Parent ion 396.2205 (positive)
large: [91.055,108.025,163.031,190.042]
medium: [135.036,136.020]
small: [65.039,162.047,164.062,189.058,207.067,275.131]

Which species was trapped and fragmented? [M+H]+. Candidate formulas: C19H35F2NOS2 (+1.0 ppm), C20H31FN3O2P (-1.4 ppm), C22H26FN5O (+2.7 ppm), C16H28F3N5O3 (-3.0 ppm), C19H36ClFNO2P (-6.1 ppm); 52 CHNOPSFCl formulas within 10 ppm. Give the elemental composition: C22H26FN5O. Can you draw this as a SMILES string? CC(C)C(CN(C)Cc1ccccc1)NC(=O)c1ccc(-n2cncn2)c(F)c1. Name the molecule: N-{1-[benzyl(methyl)amino]-3-methylbutan-2-yl}-3-fluoro-4-(1H-1,2,4-triazol-1-yl)benzamide. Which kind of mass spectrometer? Bruker timsTOF Pro 2. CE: 60 eV. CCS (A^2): 199.7.
